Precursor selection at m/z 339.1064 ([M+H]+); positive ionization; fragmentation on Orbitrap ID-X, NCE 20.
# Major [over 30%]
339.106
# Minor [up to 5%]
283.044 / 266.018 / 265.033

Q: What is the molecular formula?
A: C16H23BrN2O
Q: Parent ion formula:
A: C16H24BrN2O+
Q: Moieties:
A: amide, tertiary amine, benzene ring, pyrrolidine, aryl bromide
Q: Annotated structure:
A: CC(C)(C)NC(=O)C1CCN(Cc2ccccc2Br)C1
